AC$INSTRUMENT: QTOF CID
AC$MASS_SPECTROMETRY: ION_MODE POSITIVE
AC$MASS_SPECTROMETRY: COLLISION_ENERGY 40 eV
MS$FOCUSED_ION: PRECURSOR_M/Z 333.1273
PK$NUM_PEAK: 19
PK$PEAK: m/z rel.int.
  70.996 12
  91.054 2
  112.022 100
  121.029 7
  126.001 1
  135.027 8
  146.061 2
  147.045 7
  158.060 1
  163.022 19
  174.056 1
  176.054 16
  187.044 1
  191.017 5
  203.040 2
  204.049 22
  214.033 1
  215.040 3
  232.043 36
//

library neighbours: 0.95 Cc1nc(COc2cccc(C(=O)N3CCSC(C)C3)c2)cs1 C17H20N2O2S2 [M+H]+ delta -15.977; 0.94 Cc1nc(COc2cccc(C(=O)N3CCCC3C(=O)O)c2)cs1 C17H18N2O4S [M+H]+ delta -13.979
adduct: [M+H]+
formula: C17H20N2O3S
fragments: 232.043 C12H10NO2S+, 204.049 C11H10NOS+, 176.054 C10H10NS+, 147.045 C9H7O2+, 121.029 C7H5O2+, 112.022 C5H6NS+
groups: amide, benzene ring, thiazole
smiles: Cc1nc(COc2cccc(C(=O)NCC3CCOC3)c2)cs1
name: 3-[(2-methyl-1,3-thiazol-4-yl)methoxy]-N-[(oxolan-3-yl)methyl]benzamide
